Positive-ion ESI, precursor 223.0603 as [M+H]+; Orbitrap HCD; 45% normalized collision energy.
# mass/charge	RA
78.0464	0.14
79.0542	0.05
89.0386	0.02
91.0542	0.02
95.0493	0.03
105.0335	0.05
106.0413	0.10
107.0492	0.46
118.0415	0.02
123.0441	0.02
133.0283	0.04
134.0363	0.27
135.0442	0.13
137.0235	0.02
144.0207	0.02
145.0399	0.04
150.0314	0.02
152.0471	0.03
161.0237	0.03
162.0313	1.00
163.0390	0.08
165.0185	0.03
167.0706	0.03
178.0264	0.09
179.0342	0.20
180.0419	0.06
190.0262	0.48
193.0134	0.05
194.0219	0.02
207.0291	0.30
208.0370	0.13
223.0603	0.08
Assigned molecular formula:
C11H10O5
What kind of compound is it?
Hydroxycoumarins
Which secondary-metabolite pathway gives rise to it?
Shikimates and Phenylpropanoids / Coumarins / Simple coumarins
Assigned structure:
COc1cc2ccc(=O)oc2c(O)c1OC
Common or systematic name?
Fraxidin
Organisms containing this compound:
Saposhnikovia divaricata, Salsola laricifolia, Fraxinus ornus, among others
